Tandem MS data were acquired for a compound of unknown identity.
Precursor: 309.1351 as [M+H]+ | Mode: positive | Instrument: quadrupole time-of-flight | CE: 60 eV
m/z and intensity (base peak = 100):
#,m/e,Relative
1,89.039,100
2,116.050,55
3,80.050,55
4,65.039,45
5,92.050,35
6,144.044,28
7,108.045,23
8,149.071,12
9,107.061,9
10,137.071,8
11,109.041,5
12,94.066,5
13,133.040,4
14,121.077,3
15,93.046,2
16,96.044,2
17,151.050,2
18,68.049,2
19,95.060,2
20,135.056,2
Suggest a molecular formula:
C17H16N4O2
Top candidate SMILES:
Cn1cnc2c(c1=O)CCN(C(=O)c1cc3ccccc3[nH]1)C2
Proposed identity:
7-(1H-indole-2-carbonyl)-3-methyl-3H,4H,5H,6H,7H,8H-pyrido[3,4-d]pyrimidin-4-one
